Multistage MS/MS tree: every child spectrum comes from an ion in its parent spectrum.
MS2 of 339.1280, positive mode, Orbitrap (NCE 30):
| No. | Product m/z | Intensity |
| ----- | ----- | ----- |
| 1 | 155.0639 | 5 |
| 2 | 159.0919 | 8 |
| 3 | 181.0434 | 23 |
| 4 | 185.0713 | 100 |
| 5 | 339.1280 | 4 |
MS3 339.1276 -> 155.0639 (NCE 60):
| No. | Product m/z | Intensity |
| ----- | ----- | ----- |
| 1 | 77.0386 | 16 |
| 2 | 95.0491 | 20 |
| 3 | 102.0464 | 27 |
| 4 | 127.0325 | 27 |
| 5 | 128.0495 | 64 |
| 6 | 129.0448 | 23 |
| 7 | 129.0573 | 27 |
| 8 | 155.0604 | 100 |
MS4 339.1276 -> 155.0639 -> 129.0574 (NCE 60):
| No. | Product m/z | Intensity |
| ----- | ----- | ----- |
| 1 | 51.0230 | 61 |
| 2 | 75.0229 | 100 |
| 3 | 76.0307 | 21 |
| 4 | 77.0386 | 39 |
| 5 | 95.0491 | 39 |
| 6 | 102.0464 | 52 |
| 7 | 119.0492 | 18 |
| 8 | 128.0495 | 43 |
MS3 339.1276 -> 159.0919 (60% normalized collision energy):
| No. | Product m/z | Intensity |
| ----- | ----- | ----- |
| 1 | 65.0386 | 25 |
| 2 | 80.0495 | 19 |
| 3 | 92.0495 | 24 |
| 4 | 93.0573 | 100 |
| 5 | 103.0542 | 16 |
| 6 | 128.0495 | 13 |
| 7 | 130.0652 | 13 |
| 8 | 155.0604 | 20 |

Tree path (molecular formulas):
C18H19N4OS+ -(C11H8N2O)-> C7H11N2S+
C18H19N4OS+ -(C8H8N2OS)-> C10H11N2+
adduct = [M+H]+
formula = C18H18N4OS
smiles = O=C(Nc1nc2c(s1)CCCC2)c1cccn1Cc1ccncc1
name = 1-[(pyridin-4-yl)methyl]-N-(4,5,6,7-tetrahydro-1,3-benzothiazol-2-yl)-1H-pyrrole-2-carboxamide
